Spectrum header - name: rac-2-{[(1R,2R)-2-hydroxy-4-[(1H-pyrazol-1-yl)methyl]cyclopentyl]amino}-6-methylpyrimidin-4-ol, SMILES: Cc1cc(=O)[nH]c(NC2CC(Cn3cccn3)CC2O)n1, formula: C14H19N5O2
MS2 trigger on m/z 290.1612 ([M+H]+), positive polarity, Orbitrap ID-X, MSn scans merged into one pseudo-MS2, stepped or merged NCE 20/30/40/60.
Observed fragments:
290.1616;1000 272.1508;451 222.1239;482 204.1132;484 165.1023;113 147.0917;66 126.0662;475 122.0601;82 109.0397;84 97.0649;48 96.0809;47 95.0492;102 83.0604;64 79.0543;419 69.0447;236 67.0543;49
